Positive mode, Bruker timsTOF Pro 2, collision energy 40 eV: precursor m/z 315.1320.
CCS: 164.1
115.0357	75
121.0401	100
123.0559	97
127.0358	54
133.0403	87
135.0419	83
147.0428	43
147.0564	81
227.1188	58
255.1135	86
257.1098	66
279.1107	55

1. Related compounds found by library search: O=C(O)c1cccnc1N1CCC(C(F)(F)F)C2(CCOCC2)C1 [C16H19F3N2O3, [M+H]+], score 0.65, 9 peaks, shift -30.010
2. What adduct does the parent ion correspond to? [M+H]+
3. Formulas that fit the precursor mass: C15H17F3N2O2 (+1.6 ppm), C11H19N6O3P (-2.9 ppm), C14H28Cl2OS (+3.0 ppm); 47 CHNOPSFCl formulas within 10 ppm
4. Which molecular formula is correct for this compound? C15H17F3N2O2
5. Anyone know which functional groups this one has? carboxylic acid, pyridine, piperidine, trifluoromethyl
6. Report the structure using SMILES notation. O=C(O)c1cccnc1N1CCC(C(F)(F)F)C2(CCC2)C1
7. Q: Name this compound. 2-[9-(trifluoromethyl)-6-azaspiro[3.5]nonan-6-yl]pyridine-3-carboxylic acid
